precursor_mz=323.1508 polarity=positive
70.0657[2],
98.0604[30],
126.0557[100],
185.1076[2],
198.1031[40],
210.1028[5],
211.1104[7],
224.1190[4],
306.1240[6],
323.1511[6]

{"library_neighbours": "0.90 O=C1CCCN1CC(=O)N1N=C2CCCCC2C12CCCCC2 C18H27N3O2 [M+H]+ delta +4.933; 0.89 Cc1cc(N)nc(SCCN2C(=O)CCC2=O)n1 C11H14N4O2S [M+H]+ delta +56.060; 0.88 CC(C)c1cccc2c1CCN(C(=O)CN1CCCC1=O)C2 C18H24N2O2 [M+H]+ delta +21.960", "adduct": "[M+H]+", "formula": "C18H18N4O2", "fragments": "306.1240 C18H16N3O2+, 224.1190 C14H14N3+, 210.1028 C13H12N3+, 198.1031 C12H12N3+, 126.0557 C6H8NO2+, 98.0604 C5H8NO+", "neutral_losses": "H3N (ammonia) to 306.1240", "smiles": "Cc1cc(C)c2ncc(C#N)c(NCCN3C(=O)CCC3=O)c2c1", "instrument": "Bruker timsTOF Pro 2", "collision_energy": "40 eV", "ccs": "179.2"}
